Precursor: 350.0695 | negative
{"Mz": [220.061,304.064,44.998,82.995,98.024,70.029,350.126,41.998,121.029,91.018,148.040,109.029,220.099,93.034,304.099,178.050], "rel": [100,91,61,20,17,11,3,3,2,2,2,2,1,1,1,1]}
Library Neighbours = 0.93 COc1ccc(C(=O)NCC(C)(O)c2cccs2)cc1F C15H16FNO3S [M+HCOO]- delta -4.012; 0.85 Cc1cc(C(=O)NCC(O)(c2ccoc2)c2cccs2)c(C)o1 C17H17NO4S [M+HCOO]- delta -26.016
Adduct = [M+HCOO]-
Candidate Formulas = C8H10ClF2N9 (-0.9 ppm), C16H16FNS2 (+1.6 ppm), C15H15NO4S (-2.9 ppm), C13H9F2N5O2 (-3.7 ppm); 26 CHNOPSFCl formulas within 5 ppm
Formula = C15H15NO4S
Precursor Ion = C16H16NO6S-
Fragments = 304.064 C15H14NO4S-, 220.061 C11H10NO4-, 98.024 C4H4NO2-, 82.995 C4H3S-, 44.998 CHO2-
Diagnostic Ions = 41.998 = cyanate
Smiles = CC(O)(CNC(=O)c1ccc2c(c1)OCO2)c1cccs1
Instrument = Orbitrap ID-X
Collision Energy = NCE 15/20/60 merged
